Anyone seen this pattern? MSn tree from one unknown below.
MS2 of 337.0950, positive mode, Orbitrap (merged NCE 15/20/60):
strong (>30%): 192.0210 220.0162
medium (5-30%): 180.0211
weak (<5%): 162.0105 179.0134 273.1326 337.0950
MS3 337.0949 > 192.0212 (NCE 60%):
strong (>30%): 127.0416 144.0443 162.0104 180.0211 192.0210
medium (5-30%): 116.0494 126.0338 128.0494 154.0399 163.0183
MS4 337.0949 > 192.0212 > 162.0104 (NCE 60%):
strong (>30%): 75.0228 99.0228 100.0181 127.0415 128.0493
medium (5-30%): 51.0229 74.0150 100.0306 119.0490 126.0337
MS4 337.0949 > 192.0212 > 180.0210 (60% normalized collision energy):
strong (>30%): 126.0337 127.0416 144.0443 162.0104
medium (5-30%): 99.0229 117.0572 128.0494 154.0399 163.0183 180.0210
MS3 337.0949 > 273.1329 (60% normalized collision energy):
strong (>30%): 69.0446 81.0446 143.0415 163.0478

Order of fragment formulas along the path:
C16H18ClN2O4+ -(C6H11NO3)-> C10H7ClNO+ -(CH2O)-> C9H5ClN+
C16H18ClN2O4+ -(C6H11NO3)-> C10H7ClNO+ -(C)-> C9H7ClNO+
Q: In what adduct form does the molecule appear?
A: [M+H]+
Q: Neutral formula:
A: C16H17ClN2O4
Q: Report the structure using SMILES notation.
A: O=C(O)CCCCNC(=O)COc1ccc(Cl)c2cccnc12
